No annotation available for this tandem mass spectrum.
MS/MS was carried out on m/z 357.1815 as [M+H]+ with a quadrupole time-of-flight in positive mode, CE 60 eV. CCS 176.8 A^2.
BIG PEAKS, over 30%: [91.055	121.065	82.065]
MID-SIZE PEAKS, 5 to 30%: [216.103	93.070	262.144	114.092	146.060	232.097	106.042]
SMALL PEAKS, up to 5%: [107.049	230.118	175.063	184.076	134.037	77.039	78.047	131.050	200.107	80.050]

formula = C20H24N2O4
smiles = COc1ccccc1CC(=O)N1CC(OC)CC1COc1cccnc1
